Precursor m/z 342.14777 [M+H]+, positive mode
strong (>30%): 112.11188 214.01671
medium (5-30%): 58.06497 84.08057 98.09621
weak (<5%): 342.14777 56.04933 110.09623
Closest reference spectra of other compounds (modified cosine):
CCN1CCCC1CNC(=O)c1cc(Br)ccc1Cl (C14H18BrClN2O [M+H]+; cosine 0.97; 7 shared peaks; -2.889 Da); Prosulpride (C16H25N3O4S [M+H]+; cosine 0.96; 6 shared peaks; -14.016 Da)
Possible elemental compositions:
C13H25F2N3OS2 (-0.6 ppm), C15H23N3O4S (-1.3 ppm), C15H20F5NO2 (-2.7 ppm); 26 CHNOPSFCl formulas within 5 ppm
What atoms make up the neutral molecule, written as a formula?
C15H23N3O4S
Into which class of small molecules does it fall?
Benzenoids > Benzene and substituted derivatives > Benzenesulfonamides
What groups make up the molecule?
amide; methoxy; tertiary amine; sulfonamide; benzene ring; pyrrolidine
Top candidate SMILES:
c1c(S(N)(=O)=O)ccc(OC)c1C(=O)NCC1CCCN1CC
What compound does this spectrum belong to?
Levosulpiride
MS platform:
Orbitrap ID-X
Energy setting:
NCE 45
